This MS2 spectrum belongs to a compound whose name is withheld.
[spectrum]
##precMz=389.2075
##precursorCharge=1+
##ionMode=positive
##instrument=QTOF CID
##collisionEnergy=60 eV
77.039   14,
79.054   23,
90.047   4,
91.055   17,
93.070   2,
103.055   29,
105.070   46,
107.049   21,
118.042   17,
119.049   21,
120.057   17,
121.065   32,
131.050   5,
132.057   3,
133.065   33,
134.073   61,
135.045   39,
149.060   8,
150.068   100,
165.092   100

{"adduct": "[M+H]+", "neutral_mass": "388.1998", "precursor_ion": "C21H29N2O5+", "fragments": "165.092 C10H13O2+, 150.068 C9H10O2+, 134.073 C9H10O+", "formula": "C21H28N2O5", "rdbe": "9", "smiles": "c1(OC)ccc(C(C)NC(=O)NC(C)c2ccc(OC)c(OC)c2)cc1OC"}
